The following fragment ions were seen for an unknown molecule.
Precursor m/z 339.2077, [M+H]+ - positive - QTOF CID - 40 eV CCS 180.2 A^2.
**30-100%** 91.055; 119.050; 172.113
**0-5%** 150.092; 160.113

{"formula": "C21H26N2O2", "name": "N-[(1-benzyl-3-hydroxypyrrolidin-3-yl)methyl]-N,2-dimethylbenzamide", "smiles": "Cc1ccccc1C(=O)N(C)CC1(O)CCN(Cc2ccccc2)C1"}
